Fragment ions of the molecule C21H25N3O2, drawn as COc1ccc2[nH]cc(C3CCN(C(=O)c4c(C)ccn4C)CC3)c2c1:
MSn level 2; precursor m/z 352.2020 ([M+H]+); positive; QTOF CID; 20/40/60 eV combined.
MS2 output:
strong (>30%): 122.0606
medium (5-30%): 160.0762 173.0841 229.0975 352.2023
weak (<5%): 94.0655 158.0606 212.1073
CCS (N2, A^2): 190.3
